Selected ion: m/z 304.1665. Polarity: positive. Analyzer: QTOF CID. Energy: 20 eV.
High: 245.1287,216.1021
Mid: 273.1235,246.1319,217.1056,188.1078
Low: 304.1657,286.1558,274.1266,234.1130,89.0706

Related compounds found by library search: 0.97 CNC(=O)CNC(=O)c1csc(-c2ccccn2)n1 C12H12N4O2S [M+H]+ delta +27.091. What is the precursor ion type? [M+H]+. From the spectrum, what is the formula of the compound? C16H21N3O3. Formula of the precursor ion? C16H22N3O3+. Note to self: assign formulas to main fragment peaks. 273.1235 C15H17N2O3+; 245.1287 C14H17N2O2+; 216.1021 C13H14NO2+. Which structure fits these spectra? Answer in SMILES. C(NC(=O)C1CCN(c2ccc(C)c(C)c2)C1=O)C(=O)NC.
